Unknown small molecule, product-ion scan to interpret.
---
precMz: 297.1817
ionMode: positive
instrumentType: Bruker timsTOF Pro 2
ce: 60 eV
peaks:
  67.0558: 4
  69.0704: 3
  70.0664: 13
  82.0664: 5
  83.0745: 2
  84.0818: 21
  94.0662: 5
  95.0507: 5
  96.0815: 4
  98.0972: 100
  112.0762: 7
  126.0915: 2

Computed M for [M+H]+: 297.1817 - 1.0073 = 296.1744
21 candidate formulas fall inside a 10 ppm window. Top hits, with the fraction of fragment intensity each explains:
C15H24N2O4 +2.8 ppm, 100%
C13H21FN6O -5.6 ppm, 100%
C8H21FN8O3 +8.0 ppm, 100%
Result: C15H24N2O4 (+2.8 ppm, RDBE 5). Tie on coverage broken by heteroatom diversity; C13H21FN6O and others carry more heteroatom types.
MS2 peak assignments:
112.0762 C6H10NO+, loss of C9H15NO3
98.0972 C6H12N+, loss of C9H13NO4
96.0815 C6H10N+, loss of C9H15NO4
95.0507 C6H7O+, loss of C9H18N2O3
94.0662 C6H8N+, loss of C9H17NO4
84.0818 C5H10N+, loss of C10H15NO4; tetrahydropyridinium (piperidine type)
82.0664 C5H8N+, loss of C10H17NO4
70.0664 C4H8N+, loss of C11H17NO4
67.0558 C5H7+, loss of C10H18N2O4
Pretty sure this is COC(=O)C1(C)CCCN(C(=O)C2CCCCC(=O)N2)C1 - formula checks out as C15H24N2O4.
